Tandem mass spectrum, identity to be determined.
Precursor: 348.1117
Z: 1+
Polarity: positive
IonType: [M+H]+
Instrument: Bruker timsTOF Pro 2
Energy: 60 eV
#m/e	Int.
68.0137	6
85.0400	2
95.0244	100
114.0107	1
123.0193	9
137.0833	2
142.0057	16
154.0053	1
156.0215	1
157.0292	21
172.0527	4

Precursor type [M+H]+; M(neutral) = 348.1117 - 1.0073 = 347.1044 Da.
Even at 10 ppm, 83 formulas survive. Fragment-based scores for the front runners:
C12H15F2N5O5 +0.9 ppm, 100%
C17H18ClN3O3 +2.2 ppm, 100%
C15H17N5O3S -2.3 ppm, 100%
C16H18N3O4P +2.7 ppm, 100%
Fragment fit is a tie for C17H18ClN3O3 and C12H15F2N5O5. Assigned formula C17H18ClN3O3 (+2.2 ppm, RDBE 10).
Consistent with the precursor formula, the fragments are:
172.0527 C8H11ClNO+, loss of C9H8N2O2
123.0193 C5H3N2O2+, loss of C12H16ClNO
95.0244 C4H3N2O+, loss of C13H16ClNO2
Final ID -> O(CC1CC1)c1cnc(C(=O)N(C)c2cc(Cl)ccc2OC)cn1 | C17H18ClN3O3
Alternative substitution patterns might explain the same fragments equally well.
